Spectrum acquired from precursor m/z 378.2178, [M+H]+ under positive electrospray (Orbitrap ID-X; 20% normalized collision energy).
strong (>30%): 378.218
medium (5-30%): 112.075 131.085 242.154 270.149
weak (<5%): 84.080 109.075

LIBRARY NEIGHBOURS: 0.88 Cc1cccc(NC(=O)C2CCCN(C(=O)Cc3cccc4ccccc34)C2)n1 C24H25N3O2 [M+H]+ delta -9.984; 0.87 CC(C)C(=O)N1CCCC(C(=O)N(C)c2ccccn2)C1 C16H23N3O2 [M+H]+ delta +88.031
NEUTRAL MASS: 377.2103
FORMULA: C23H27N3O2
FRAGMENTS: 270.149 C17H20NO2+; 131.085 C10H11+; 112.075 C6H10NO+
GROUPS: amide; benzene ring; pyridine; piperidine
SMILES: Cc1ccc(NC(=O)C2CCCN(C(=O)C3(c4ccccc4)CCC3)C2)nc1
